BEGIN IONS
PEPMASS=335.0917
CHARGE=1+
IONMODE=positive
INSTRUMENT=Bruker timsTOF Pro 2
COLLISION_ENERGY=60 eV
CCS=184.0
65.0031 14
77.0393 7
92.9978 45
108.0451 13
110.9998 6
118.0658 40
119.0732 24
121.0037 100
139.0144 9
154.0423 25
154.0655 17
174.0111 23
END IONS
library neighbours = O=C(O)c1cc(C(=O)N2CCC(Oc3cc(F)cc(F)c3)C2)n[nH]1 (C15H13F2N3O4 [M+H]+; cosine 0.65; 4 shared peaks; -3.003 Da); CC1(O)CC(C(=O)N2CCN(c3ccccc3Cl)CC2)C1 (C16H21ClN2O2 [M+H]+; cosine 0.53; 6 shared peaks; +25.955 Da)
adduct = [M+H]+
candidate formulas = C15H15ClN4O3 (+3.5 ppm), C13H19O8P (+8.0 ppm), C12H16ClF5N2O (-8.1 ppm); 99 CHNOPSFCl formulas within 10 ppm
formula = C15H15ClN4O3
smiles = O=C(O)c1cc(C(=O)N2CCN(c3cccc(Cl)c3)CC2)n[nH]1
